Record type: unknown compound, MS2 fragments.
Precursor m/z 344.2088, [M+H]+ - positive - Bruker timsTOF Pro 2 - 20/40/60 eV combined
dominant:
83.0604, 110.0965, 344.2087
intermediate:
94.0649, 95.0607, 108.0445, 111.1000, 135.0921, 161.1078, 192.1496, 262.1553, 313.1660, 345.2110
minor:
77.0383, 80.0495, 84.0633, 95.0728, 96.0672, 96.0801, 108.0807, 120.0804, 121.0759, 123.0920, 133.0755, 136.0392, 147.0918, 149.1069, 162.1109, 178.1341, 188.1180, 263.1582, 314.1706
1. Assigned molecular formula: C18H25N5O2
2. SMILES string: CN1CCCC(CNC(=O)c2cc(C3CC3)no2)C1c1cncn1C
